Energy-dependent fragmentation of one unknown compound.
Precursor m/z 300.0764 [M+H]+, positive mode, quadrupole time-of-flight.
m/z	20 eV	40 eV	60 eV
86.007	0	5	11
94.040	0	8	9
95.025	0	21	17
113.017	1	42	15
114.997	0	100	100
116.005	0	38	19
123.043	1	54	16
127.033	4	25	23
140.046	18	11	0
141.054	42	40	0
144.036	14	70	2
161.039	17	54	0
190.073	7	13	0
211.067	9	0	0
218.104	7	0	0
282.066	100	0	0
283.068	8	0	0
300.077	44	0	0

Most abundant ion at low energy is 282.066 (C10H12N5O3S+); at high energy it is 114.997 (C3H3N2OS+).
fragments: 282.066 C10H12N5O3S+; 161.039 C5H9N2O2S+; 140.046 C5H6N3O2+; 114.997 C3H3N2OS+; 113.017 C4H5N2S+; 95.025 C4H3N2O+
formula: C10H13N5O4S
smiles: n1(CC)nccc1S(=O)(=O)Nc1cnn(C)c1C(=O)O
